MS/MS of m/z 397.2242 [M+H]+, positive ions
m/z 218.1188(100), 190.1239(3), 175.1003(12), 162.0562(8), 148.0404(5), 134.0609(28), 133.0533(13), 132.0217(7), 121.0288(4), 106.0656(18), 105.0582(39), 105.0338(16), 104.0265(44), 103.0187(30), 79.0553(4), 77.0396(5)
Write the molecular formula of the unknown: C22H28N4O3. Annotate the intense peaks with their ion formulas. 218.1188 C13H16NO2+, 134.0609 C8H8NO+, 106.0656 C7H8N+, 105.0582 C7H7N+, 103.0187 C7H3O+. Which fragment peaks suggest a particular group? 105.0338 = benzoyl; 77.0396 = phenyl. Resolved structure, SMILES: Cc1nnc(C23CCC2CCN3C(=O)c2ccc(C(=O)NCC(C)(C)C)cc2)o1. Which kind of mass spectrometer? Bruker timsTOF Pro 2. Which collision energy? 60 eV. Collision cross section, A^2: 202.4.
